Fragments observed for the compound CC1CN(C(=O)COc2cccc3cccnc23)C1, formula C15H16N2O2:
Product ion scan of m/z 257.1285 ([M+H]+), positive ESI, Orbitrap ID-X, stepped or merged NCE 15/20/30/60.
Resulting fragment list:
186.0547(100)
158.0600(76)
128.0493(12)
257.1284(6)
146.0600(5)
145.0522(3)
